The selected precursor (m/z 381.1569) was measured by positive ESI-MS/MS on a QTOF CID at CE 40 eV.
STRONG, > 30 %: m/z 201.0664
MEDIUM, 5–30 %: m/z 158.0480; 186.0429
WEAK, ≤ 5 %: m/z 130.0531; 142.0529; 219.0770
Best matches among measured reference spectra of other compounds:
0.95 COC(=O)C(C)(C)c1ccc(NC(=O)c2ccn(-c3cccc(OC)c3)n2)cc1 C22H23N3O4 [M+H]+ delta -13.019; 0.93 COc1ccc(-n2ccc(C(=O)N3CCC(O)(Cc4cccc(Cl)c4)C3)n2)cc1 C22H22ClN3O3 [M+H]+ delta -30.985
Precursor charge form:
[M+H]+
Q: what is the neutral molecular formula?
C20H20N4O4
Does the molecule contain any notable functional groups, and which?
amide, methoxy, carbamate, benzene ring, pyrazole
Tentative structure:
COC(=O)N(C)c1ccc(NC(=O)c2ccn(-c3cccc(OC)c3)n2)cc1
